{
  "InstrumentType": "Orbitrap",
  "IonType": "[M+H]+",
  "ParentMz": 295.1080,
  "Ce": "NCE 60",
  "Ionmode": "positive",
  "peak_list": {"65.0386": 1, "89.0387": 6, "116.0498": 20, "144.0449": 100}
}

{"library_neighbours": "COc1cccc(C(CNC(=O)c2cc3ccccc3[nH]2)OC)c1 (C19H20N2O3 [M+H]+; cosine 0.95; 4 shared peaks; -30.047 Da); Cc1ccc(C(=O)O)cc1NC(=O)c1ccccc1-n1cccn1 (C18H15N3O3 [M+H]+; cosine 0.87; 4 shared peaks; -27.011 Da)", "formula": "C17H14N2O3", "smiles": "COC(=O)c1ccccc1NC(=O)c1c[nH]c2ccccc12", "name": "Cephalandole B"}
